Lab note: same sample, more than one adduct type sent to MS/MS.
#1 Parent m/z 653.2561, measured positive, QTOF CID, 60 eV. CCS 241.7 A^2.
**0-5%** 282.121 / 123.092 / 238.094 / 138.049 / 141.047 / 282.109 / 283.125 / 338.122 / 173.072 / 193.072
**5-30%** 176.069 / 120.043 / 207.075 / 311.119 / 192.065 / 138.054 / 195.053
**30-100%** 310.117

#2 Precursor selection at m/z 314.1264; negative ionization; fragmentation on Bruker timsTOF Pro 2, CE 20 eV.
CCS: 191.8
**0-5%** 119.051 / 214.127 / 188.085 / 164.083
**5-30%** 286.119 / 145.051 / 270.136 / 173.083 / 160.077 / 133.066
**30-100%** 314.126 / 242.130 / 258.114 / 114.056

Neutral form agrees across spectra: 315.1334 from 653.2561 as [2M+Na]+, 315.1337 from 314.1264 as [M-H]-.
{"formula": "C15H17N5O3", "fragments": "from the [M-H]- precursor, 270.136 C14H16N5O-; 173.083 C9H9N4-; 145.051 C7H5N4-; 114.056 C5H8NO2-", "smiles": "CC(C(=O)N1CCC(C(=O)O)C1)n1nnc(-c2ccccc2)n1"}
